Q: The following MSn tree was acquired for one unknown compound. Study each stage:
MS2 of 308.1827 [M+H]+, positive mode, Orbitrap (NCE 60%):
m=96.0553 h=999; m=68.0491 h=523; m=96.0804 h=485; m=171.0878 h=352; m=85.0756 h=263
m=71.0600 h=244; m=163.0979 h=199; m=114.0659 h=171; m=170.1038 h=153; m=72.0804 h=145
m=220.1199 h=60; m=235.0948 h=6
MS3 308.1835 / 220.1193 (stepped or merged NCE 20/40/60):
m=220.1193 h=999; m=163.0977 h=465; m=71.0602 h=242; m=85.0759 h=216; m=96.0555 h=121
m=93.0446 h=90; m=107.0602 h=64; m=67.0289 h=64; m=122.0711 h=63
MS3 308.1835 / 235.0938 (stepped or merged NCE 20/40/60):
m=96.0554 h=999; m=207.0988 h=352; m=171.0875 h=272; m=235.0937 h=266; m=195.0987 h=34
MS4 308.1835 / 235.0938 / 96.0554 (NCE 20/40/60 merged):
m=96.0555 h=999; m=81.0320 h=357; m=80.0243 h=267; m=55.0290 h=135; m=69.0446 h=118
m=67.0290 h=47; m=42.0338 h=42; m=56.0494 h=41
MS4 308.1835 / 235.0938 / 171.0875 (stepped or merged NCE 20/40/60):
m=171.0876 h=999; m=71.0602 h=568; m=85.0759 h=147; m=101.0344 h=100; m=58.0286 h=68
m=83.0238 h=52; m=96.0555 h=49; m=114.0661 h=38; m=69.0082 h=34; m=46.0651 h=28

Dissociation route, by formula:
C13H22N7O2+, minus C3H8N2O gives C10H14N5O+
C13H22N7O2+, minus C4H11N gives C9H11N6O2+, minus C5H5N3O2 gives C4H6N3+
1. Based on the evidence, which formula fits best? C13H21N7O2
2. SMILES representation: CCN(CC)C(=O)CN(C#N)c1nc(OC)nc(N(C)C)n1
